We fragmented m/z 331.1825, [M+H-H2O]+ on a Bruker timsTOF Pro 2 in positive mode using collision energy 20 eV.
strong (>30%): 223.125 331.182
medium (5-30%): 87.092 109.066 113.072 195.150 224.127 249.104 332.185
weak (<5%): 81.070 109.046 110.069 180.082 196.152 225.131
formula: C19H25FN2O3
groups: amide; alcohol; benzene ring; piperazine; aryl fluoride
name: 1-{4-[2-(4-fluorophenyl)acetyl]piperazin-1-yl}-2-(1-hydroxycyclopentyl)ethan-1-one
smiles: N1(C(=O)CC2(O)CCCC2)CCN(C(=O)Cc2ccc(F)cc2)CC1
